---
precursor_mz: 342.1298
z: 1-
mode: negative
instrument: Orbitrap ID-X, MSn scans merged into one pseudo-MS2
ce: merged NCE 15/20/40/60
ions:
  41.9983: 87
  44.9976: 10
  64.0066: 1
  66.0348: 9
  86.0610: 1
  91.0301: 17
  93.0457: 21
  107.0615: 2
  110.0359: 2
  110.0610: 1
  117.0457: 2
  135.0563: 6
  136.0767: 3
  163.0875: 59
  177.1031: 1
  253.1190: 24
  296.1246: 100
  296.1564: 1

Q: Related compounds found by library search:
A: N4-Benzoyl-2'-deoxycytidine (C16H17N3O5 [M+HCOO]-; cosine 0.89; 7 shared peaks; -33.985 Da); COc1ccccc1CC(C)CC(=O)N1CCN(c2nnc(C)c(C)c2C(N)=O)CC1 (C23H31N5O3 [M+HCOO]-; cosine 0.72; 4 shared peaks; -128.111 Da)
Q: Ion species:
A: [M+HCOO]-
Q: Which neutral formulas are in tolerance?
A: C13H19N3O5 (-2.9 ppm), C13H22ClF2NO2 (+3.0 ppm), C9H15F4N7 (-3.1 ppm); 11 CHNOPSFCl formulas within 5 ppm
Q: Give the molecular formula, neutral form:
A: C13H19N3O5
Q: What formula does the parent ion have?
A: C14H20N3O7-
Q: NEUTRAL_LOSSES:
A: CH2O2 (formic acid from the adduct) to 296.1246
Q: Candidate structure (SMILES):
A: CC(C)C(=O)Nc1ccn(C2CC(O)C(CO)O2)c(=O)n1
